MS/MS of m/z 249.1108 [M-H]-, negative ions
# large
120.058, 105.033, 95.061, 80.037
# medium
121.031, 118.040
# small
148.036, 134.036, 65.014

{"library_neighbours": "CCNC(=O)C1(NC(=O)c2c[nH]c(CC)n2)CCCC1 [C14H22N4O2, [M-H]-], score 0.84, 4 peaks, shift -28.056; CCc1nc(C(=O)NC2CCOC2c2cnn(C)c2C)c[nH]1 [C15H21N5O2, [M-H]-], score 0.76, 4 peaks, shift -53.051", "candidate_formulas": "C10H14N6O2 (+1.0 ppm), C7H15FN6O3 (-3.6 ppm), C15H16F2O (+4.6 ppm), C12H20F2OS (-8.9 ppm), C18H15F (+9.2 ppm); 16 CHNOPSFCl formulas within 10 ppm", "formula": "C10H14N6O2", "smiles": "c1(-c2nc(C(C)NC(N)=O)no2)cc(CC)[nH]n1", "instrument": "Bruker timsTOF Pro 2", "collision_energy": "60 eV", "ccs": "162.4"}
